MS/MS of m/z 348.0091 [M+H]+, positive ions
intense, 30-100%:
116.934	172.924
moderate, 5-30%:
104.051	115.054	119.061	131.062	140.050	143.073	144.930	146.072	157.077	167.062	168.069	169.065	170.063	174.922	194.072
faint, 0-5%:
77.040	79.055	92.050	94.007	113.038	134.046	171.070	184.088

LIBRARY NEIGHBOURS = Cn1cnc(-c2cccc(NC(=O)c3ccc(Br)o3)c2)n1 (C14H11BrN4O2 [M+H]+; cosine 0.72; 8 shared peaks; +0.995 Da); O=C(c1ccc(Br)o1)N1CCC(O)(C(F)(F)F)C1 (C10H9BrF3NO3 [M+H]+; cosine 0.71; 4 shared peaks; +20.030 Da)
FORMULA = C13H10BrN5O2
SMILES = c1cc(C)c(NC(=O)c2ccc(Br)o2)cc1-n1cnnn1
INSTRUMENT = Bruker timsTOF Pro 2
COLLISION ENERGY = 60 eV
CCS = 178.0
